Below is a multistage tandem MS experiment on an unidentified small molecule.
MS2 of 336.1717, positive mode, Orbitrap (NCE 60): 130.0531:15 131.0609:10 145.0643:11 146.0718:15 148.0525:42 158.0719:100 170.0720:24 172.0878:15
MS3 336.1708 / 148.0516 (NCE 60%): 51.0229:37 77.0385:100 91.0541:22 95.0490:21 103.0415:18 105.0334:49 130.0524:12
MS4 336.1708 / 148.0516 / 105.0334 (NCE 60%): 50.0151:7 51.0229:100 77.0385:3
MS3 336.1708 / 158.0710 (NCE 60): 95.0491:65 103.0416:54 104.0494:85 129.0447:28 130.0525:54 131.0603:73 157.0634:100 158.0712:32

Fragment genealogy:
C20H22N3O2+, minus C11H14O2 gives C9H8N3+
Selected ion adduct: [M+H]+
Neutral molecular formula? C20H21N3O2
Can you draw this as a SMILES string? O(C)c1c(OC)cccc1C1CCN(c2ncnc3ccccc23)C1
